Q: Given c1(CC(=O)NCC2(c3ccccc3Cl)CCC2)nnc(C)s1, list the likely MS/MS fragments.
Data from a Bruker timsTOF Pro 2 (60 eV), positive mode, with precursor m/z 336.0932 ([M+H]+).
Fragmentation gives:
    89.039	118 = C7H5+
    99.000	66
    113.017	74 = C4H5N2S+
    115.055	49 = C9H7+
    125.016	1000 = C7H6Cl+
    128.063	35 = C10H8+
    129.070	41 = C10H9+
    141.012	56 = C5H5N2OS+
